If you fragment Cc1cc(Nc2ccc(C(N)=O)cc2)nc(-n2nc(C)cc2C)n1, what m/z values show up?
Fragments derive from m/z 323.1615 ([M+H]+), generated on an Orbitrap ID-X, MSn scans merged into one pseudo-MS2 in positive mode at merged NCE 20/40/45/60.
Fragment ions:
moderate (5 to 30%): 63.023 / 65.038 / 90.034 [C6H4N+] / 97.076 [C5H9N2+] / 103.018 [C7H3O+] / 155.060 / 184.087 [C11H10N3+] / 227.093 [C12H11N4O+] / 228.077 / 306.135 [C17H16N5O+] | major (over 30%): 210.066 [C12H8N3O+] / 323.161 [C17H19N6O+]
